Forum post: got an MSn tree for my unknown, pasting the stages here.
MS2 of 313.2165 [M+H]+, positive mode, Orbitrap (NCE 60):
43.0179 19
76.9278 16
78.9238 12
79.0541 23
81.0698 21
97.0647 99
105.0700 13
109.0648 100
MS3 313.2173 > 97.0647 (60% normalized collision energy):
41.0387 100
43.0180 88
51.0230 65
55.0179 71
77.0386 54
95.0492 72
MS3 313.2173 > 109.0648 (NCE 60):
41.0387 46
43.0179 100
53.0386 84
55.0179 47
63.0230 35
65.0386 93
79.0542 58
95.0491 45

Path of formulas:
C21H29O2+ -(C15H20O)-> C6H9O+
C21H29O2+ -(C14H20O)-> C7H9O+
FORMULA: C21H28O2
CLASS: Lipids and lipid-like molecules > Steroids and steroid derivatives > Oxosteroids
NAME: 16-Dehydroprogesterone
SMILES: CC(=O)C1=CCC2C3CCC4=CC(=O)CCC4(C)C3CCC12C
